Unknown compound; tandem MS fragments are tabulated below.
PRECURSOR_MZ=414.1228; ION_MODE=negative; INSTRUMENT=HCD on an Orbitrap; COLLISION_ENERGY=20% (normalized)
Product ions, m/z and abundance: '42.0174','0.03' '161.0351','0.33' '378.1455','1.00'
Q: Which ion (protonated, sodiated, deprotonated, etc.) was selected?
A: [M+Cl]-
Q: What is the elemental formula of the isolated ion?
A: C21H21ClN3O4-
Q: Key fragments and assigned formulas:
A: 378.1455 C21H20N3O4-; 161.0351 C8H5N2O2-
Q: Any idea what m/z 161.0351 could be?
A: C8H5N2O2-
Q: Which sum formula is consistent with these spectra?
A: C21H21N3O4
Q: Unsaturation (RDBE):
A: 13
Q: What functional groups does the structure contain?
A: amide; methoxy; benzene ring; pyrimidine
Q: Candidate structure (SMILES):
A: COc1cccc(C2(NC(=O)CCn3c(=O)[nH]c(=O)c4ccccc43)CC2)c1
